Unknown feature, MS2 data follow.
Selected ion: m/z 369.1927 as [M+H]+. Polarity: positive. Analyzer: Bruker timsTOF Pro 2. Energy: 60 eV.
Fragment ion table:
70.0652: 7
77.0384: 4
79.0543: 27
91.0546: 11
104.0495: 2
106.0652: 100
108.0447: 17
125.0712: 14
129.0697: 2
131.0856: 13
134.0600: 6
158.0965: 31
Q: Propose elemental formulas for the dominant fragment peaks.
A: 158.0965 C11H12N+; 125.0712 C6H9N2O+; 108.0447 C6H6NO+; 106.0652 C7H8N+; 79.0543 C6H7+
Q: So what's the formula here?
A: C20H24N4O3
Q: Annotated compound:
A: N-{[4-({1-[carbamoyl(phenyl)methyl]pyrrolidin-3-yl}oxy)pyridin-2-yl]methyl}acetamide
Q: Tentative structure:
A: CC(=O)NCc1cc(OC2CCN(C(C(N)=O)c3ccccc3)C2)ccn1
